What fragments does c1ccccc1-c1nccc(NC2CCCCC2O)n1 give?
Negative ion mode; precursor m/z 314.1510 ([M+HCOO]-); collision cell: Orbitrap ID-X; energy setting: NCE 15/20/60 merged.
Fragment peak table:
S (30-100%): 44.998	170.073 [C10H8N3-]	268.146 [C16H18N3O-].
